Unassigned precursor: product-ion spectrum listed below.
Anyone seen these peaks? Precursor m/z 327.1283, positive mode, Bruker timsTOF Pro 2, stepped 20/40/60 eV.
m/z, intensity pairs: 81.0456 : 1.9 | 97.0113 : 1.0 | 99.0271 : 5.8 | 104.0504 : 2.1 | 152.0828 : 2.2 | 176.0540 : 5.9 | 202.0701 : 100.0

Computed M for [M+H]+: 327.1283 - 1.0073 = 326.1210
Of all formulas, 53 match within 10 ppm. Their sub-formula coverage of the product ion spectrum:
C11H17F3N4O4 +2.6 ppm, 100%
C17H18N4OS +2.7 ppm, 100%
C10H15FN10S +7.5 ppm, 100%
Both C17H18N4OS and C11H17F3N4O4 annotate the same product ions, yet the formula is C17H18N4OS (+2.7 ppm, RDBE 11).
My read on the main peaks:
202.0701 C12H12NS+, loss of C5H7N3O
176.0540 C10H10NS+, loss of C7H9N3O
Observed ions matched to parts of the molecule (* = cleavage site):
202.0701 *C(C)c1sc(-c2ccccc2)nc1C
176.0540 *c1sc(-c2ccccc2)nc1C
Record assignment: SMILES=Cc1nc(-c2ccccc2)sc1C(C)NC(=O)Cn1cccn1; formula=C17H18N4OS
